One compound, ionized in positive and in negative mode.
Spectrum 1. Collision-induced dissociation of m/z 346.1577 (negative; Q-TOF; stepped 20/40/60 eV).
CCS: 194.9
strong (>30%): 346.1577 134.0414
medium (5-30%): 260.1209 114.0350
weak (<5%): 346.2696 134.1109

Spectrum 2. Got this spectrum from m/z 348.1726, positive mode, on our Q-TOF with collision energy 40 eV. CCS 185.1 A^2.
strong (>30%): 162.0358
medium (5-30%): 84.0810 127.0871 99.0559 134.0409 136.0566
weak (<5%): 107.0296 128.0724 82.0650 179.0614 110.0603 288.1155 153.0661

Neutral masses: 347.1650 from 346.1577 as [M-H]-; 347.1653 from 348.1726 as [M+H]+.
Question: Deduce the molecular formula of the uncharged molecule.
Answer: C18H22FN3O3
Question: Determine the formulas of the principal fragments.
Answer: from the [M+H]+ precursor, 162.0358 C9H5FNO+; 136.0566 C8H7FN+; 134.0409 C8H5FN+; 127.0871 C6H11N2O+; 84.0810 C5H10N+
Question: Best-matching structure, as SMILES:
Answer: CC(C)OC(=O)N1CCC(NC(=O)c2cc3c(F)cccc3[nH]2)CC1
